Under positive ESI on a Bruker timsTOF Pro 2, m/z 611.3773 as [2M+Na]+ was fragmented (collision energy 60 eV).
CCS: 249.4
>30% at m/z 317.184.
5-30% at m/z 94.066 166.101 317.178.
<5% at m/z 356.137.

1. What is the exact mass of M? 294.1943
2. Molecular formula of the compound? C16H26N2O3
3. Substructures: amide; morpholine
4. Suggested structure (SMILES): CC1(C)CCCCN(C(=O)C(=O)N2CC3CCC(C2)O3)C1
5. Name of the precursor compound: 1-(3,3-dimethylazepan-1-yl)-2-{8-oxa-3-azabicyclo[3.2.1]octan-3-yl}ethane-1,2-dione
